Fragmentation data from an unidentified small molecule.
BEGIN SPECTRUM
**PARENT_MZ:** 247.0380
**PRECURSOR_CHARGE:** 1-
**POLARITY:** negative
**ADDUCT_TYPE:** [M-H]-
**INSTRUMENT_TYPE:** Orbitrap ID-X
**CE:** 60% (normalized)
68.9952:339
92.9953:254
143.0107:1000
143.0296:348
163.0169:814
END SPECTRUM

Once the [M-H]- adduct is accounted for, M = 247.0380 + 1.0073 = 248.0453 Da.
The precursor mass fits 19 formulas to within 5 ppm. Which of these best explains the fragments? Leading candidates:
C14H7F3O +1.5 ppm, 70%
C11H8F4O2 -3.1 ppm, 87%
C6H14FO7P -3.4 ppm, 66%
C6H11F3N2O3S +4.1 ppm, 64%
C6H14F2N2O2S2 -4.8 ppm, 78%
Alternative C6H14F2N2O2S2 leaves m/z 68.9952 unexplained; C11H8F4O2 annotates it as CF3-.
Chosen: C11H8F4O2. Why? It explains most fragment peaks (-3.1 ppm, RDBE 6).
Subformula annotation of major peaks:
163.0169 C7H3F4-, loss of C4H4O2
143.0296 C10H4F-, loss of CH3F3O2
143.0107 C7H2F3-, loss of C4H5FO2
68.9952 CF3-, loss of C10H7FO2
Verdict: O=C(O)C1(c2cc(F)cc(C(F)(F)F)c2)CC1 (formula C11H8F4O2).
